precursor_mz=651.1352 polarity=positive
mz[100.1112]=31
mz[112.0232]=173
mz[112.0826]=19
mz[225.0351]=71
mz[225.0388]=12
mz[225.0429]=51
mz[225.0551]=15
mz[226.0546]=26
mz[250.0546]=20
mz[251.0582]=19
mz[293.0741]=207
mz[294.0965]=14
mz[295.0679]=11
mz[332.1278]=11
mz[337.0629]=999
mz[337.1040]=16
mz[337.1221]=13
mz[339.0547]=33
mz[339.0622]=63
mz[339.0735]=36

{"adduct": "[2M+Na]+", "formula": "C16H14N2O3S", "groups": "ester; benzene ring; thiazole", "smiles": "Cc1csc(COC(=O)c2nc(C)oc2-c2ccccc2)n1", "instrument": "Bruker timsTOF Pro 2", "collision_energy": "60 eV", "ccs": "245.9"}
